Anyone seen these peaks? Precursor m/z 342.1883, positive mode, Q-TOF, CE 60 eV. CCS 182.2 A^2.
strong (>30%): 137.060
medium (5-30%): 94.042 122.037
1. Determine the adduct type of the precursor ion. [M+H]+
2. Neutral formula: C18H25F2NO3
3. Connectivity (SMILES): c1cc(OC(F)F)c(OC)cc1CN1CCOC2(CCCCC2)C1
